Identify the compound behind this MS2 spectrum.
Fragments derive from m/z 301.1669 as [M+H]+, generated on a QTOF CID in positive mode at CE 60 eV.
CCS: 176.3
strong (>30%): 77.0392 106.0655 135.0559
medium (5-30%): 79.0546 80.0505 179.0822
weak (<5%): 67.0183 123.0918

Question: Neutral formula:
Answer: C16H20N4O2
Question: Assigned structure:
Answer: Cc1ccc(CNC(=O)c2n[nH]c3c2CC(C)OC3C)nc1
Question: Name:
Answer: rac-(5R,7S)-5,7-dimethyl-N-[(5-methylpyridin-2-yl)methyl]-1H,4H,5H,7H-pyrano[3,4-c]pyrazole-3-carboxamide
